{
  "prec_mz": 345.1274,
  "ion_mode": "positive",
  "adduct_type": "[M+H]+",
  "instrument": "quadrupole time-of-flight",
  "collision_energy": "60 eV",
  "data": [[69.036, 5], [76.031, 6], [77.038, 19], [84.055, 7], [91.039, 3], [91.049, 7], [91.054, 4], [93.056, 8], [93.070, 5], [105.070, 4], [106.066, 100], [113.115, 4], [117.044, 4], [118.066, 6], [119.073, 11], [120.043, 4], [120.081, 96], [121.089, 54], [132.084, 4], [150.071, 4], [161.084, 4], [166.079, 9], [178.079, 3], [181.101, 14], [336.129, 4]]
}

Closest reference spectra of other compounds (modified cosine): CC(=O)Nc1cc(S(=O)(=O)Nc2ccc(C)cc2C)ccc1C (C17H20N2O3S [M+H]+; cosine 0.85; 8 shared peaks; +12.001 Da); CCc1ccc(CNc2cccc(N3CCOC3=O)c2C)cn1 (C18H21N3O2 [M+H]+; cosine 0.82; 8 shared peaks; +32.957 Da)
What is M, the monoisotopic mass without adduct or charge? 344.1195
Possible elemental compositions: C18H20N2O3S (+1.9 ppm), C14H19F2N4O2P (-3.6 ppm), C14H24Cl2F2N2O (-9.4 ppm); 81 CHNOPSFCl formulas within 10 ppm
Proposed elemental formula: C18H20N2O3S
Top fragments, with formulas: 121.089 C8H11N+, 120.081 C8H10N+, 119.073 C8H9N+, 106.066 C7H8N+, 77.038 C6H5+
Structural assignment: c1cc(NC(=O)C2CC2)ccc1S(=O)(=O)Nc1ccc(C)cc1C
